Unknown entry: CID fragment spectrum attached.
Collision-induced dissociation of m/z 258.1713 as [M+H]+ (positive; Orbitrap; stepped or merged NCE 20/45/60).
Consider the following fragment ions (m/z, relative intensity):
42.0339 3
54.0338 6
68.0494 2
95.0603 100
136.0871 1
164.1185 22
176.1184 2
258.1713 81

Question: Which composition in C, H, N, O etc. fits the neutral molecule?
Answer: C14H19N5
Question: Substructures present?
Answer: aniline nitrogen; pyrazole; pyrimidine
Question: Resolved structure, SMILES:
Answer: Cc1nc2c(c(NCc3cnn(C)c3)n1)CCCC2
